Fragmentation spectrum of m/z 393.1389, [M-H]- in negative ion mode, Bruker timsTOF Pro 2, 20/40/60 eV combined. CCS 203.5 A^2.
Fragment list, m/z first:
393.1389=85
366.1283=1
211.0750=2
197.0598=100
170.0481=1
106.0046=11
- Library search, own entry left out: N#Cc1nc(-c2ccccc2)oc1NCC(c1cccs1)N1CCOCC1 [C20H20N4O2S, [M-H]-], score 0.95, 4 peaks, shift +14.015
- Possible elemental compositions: C21H22N4O2S (-0.4 ppm), C13H24ClFN8OS (-1.2 ppm), C26H19FN2O (-5.0 ppm), C18H21ClF2N6 (-5.7 ppm), C11H26N2O13 (+6.8 ppm); 145 CHNOPSFCl formulas within 10 ppm
- Neutral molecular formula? C21H22N4O2S
- Exercise: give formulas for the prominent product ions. 106.0046 C4N3O-
- Name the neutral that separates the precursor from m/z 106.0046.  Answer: C17H21NOS
- Which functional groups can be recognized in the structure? tertiary amine; nitrile; benzene ring; morpholine; thiophene
- Output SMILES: Cc1ccc(-c2nc(C#N)c(NCC(c3cccs3)N3CCOCC3)o2)cc1
- Compound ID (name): 2-(4-methylphenyl)-5-{[2-(morpholin-4-yl)-2-(thiophen-2-yl)ethyl]amino}-1,3-oxazole-4-carbonitrile
